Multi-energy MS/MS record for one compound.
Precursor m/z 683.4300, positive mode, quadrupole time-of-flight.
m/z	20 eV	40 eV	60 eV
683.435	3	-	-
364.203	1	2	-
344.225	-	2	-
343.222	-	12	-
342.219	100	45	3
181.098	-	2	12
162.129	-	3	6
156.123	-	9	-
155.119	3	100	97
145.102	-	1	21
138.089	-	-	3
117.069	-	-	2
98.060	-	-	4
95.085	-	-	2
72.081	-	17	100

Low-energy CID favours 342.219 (C20H28N3O2+), whereas high-energy CID favours 72.081 (C4H10N+).
adduct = [2M+H]+
fragments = 342.219 C20H28N3O2+, 181.098 C9H13N2O2+, 155.119 C8H15N2O+, 145.102 C11H13+, 72.081 C4H10N+
formula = C20H27N3O2
smiles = O=C(NCCC1Cc2ccccc2C1)NCC1CC(=O)N(C2CC2)C1
name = 1-[(1-cyclopropyl-5-oxopyrrolidin-3-yl)methyl]-3-[2-(2,3-dihydro-1H-inden-2-yl)ethyl]urea
